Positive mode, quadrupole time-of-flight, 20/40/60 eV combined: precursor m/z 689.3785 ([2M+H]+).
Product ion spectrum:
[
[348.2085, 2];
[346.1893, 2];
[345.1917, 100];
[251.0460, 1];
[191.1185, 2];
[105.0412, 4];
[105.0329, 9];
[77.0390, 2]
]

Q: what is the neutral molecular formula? C18H24N4O3
Top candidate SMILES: O=C(c1ccccc1)N1CCN(C(=O)C(=O)N2CCCNCC2)CC1
